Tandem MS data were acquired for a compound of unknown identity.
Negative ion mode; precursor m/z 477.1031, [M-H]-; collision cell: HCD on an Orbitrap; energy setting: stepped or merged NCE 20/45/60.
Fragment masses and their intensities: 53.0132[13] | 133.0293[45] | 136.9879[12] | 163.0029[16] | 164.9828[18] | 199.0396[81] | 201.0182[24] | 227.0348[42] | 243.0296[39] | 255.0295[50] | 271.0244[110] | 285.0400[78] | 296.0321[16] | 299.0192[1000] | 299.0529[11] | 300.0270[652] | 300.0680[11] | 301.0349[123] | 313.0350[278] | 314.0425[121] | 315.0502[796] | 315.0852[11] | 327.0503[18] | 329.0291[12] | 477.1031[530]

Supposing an [M-H]- ion, M works out to 477.1031 + 1.0073 = 478.1104 Da.
Exam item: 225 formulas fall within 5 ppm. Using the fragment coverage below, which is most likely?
C22H21F2N2O6P -0.3 ppm, 95%
C20H18N10OS2 -0.6 ppm, 91%
C23H21ClF2N2O5 -0.7 ppm, 98%
C21H17F3N4O6 +0.7 ppm, 99%
C22H22O12 -1.6 ppm, 98%
Tied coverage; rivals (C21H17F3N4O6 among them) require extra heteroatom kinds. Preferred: C22H22O12, -1.6 ppm, RDBE 12.
Product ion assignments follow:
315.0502 C16H11O7-, loss of an anhydrohexose (C6H10O5)
313.0350 C16H9O7-, loss of C6H12O5
301.0349 C15H9O7-, loss of C7H12O5
300.0270 C15H8O7-, loss of C7H13O5
299.0192 C15H7O7-, loss of C7H14O5
Cleaved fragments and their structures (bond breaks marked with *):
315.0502 *Oc1cc2oc(-c3ccc(O)c(O)c3)cc(=O)c2c(O)c1OC
313.0350 *Oc1cc2oc(-c3ccc(O)c(O)c3)cc(=O)c2c(O)c1OC
301.0349 *Oc1cc2oc(-c3ccc(O)c(O)c3)cc(=O)c2c(O)c1O*
300.0270 *Oc1cc2oc(-c3ccc(O)c(O)c3)cc(=O)c2c(O)c1O*
Anyone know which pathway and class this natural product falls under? Shikimates and Phenylpropanoids > Flavonoids > Flavones
What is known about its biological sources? Salvia rosmarinus, Pentanema britannicum, Salvia officinalis, Salvia tomentosa, among others
On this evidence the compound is Nepitrin (C22H22O12), SMILES COc1c(OC2OC(CO)C(O)C(O)C2O)cc2oc(-c3ccc(O)c(O)c3)cc(=O)c2c1O.
